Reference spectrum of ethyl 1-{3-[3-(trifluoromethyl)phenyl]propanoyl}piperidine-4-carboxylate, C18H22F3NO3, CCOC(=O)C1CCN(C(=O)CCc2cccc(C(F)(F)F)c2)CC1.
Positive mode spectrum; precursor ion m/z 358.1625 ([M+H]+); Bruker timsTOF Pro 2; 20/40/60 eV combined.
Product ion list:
strong (>30%): 112.077 [C6H10NO+] 158.118 [C8H16NO2+] 358.163 [C18H23F3NO3+]
medium (5-30%): 84.082 [C5H10N+] 133.046 153.052 159.043 [C8H6F3+] 173.058 [C9H8F3+]
weak (<5%): 82.066 [C5H8N+] 94.066 130.087 [C6H12NO2+] 156.103 [C8H14NO2+] 284.127 [C15H17F3NO+] 290.120 [C16H17FNO3+] 338.157 [C18H22F2NO3+]
CCS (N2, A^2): 181.1
